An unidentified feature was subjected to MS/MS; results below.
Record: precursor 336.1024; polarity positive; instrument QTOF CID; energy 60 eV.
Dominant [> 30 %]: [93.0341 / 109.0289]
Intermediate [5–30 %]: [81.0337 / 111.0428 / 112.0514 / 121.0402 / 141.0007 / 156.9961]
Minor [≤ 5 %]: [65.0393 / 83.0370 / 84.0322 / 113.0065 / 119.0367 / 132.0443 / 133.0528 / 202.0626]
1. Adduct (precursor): [M+H]+
2. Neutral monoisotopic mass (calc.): 335.0940
3. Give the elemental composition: C15H17N3O4S
4. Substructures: sulfonamide; benzene ring
5. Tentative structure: O=S(=O)(Nc1ccc(O)nn1)c1ccc(OC2CCCC2)cc1
